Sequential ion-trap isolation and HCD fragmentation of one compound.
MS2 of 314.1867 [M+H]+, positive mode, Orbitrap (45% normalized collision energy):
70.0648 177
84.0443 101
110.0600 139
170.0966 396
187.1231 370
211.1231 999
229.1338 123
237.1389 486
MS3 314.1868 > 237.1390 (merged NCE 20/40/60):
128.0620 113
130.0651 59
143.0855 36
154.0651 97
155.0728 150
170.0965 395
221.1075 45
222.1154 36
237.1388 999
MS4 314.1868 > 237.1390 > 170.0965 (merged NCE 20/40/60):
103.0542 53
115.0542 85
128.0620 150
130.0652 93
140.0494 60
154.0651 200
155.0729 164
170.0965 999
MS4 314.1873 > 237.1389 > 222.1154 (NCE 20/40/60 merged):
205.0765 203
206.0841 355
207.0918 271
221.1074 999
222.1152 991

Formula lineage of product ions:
C18H24N3O2+ -(C2H7NO2)-> C16H17N2+ -(C4H5N)-> C12H12N+
C18H24N3O2+ -(C2H7NO2)-> C16H17N2+ -(CH3)-> C15H14N2+
Question: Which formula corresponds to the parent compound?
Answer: C18H23N3O2
Question: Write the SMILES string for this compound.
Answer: Cc1cc(C)c2ccnc(N3CC(O)C(CC(N)=O)C3)c2c1C
